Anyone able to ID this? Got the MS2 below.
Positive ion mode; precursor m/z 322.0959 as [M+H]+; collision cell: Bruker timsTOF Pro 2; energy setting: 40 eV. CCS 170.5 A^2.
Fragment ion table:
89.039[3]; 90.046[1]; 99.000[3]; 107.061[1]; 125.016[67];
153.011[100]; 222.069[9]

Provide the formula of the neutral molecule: C15H16ClN3O3
Suggested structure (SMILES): Cc1ccc(Cl)cc1C(=O)NC1COCC1Oc1cn[nH]c1
